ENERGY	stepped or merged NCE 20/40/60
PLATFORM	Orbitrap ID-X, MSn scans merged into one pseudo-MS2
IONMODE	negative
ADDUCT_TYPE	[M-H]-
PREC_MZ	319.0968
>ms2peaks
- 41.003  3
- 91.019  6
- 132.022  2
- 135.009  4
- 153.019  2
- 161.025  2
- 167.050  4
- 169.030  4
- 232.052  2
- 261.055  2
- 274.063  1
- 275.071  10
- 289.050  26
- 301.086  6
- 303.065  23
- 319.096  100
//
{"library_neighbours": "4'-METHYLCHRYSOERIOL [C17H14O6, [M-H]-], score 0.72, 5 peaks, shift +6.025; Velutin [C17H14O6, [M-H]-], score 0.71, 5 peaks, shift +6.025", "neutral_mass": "320.1049", "candidate_formulas": "C14H25O2PS2 (+2.2 ppm), C20H16O4 (-2.4 ppm), C12H18ClFN4O3 (-3.3 ppm); 34 CHNOPSFCl formulas within 5 ppm", "formula": "C20H16O4", "precursor_ion": "C20H15O4-", "fragments": "303.065 C19H11O4-; 301.086 C20H13O3-; 289.050 C18H9O4-; 275.071 C18H11O3-; 91.019 C6H3O-", "rdbe": "13", "class": "Pyranoisoflavonoids", "smiles": "CC1(C)C=Cc2cc(-c3coc4cc(O)ccc4c3=O)ccc2O1", "name": "Corylin", "main_genus": "Cullen"}
